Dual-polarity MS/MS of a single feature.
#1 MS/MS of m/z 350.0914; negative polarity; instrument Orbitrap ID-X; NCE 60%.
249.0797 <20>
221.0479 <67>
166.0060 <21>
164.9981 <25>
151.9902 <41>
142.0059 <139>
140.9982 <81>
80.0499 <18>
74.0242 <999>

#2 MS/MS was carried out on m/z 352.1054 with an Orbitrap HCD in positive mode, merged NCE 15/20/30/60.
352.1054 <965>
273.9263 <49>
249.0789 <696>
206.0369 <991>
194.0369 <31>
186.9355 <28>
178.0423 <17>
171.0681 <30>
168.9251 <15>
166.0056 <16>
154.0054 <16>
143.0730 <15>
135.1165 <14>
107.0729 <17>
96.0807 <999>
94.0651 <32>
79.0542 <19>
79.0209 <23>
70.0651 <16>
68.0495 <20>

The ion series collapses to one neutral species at 351.0987 from 350.0914 as [M-H]-; 351.0981 from 352.1054 as [M+H]+.
State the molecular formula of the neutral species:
C16H18ClN3O4
What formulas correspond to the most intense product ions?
from the [M-H]- precursor, 221.0479 C11H10ClN2O-, 151.9902 C7H3ClNO-, 74.0242 C2H4NO2-
Compound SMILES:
O=C(O)CNC(=O)CN1CCC(c2nc3cc(Cl)ccc3o2)CC1
